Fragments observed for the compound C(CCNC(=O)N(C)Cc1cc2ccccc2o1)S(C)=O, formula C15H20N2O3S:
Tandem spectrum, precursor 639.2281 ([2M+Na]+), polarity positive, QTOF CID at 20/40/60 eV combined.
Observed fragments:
m/z 170.0248, intensità 32 = C5H9NNaO2S+; m/z 267.1107, intensità 211 = C14H16N2NaO2+;
m/z 331.1090, intensità 999 = C15H20N2NaO3S+
